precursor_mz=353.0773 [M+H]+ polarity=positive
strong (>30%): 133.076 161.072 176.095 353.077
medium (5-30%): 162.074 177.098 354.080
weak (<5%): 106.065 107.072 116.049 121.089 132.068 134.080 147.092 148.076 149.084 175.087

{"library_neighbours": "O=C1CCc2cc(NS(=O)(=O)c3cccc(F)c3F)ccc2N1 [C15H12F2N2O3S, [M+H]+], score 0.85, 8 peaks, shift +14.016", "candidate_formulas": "C16H14F2N2O3S (+2.0 ppm), C10H16N4O8S (+3.2 ppm), C21H17ClOS (+3.3 ppm), C9H17ClF3N4O3P (+6.1 ppm); 134 CHNOPSFCl formulas within 10 ppm", "formula": "C16H14F2N2O3S", "fragments": "175.087 C10H11N2O+, 149.084 C9H11NO+, 148.076 C9H10NO+, 133.076 C8H9N2+, 106.065 C7H8N+", "smiles": "N1(C)C(=O)CCc2cc(NS(=O)(=O)c3cc(F)cc(F)c3)ccc21", "instrument": "Bruker timsTOF Pro 2", "collision_energy": "stepped 20/40/60 eV", "ccs": "182.8"}
